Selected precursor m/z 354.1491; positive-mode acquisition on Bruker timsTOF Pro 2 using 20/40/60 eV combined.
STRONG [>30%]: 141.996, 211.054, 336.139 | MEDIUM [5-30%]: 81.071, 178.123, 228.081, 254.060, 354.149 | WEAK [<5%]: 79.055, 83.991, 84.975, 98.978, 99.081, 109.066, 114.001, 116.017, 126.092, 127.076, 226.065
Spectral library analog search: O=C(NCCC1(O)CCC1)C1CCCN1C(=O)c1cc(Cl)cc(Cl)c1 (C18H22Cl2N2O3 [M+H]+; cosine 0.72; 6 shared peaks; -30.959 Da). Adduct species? [M+H]+. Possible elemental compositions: C16H23N3O4S (+2.5 ppm), C12H22F2N5O3P (-2.9 ppm), C19H19F4NO (+4.4 ppm), C17H16FN7O (+5.1 ppm), C13H25ClFN5OS (-9.7 ppm); 65 CHNOPSFCl formulas within 10 ppm. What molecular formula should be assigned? C16H23N3O4S. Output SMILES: COc1cc(C(=O)NC2CC(NC(=O)C3CCCCC3O)C2)sn1. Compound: 3-methoxy-N-[(1r,3r)-3-[(1RS,2RS)-2-hydroxycyclohexaneamido]cyclobutyl]-1,2-thiazole-5-carboxamide.
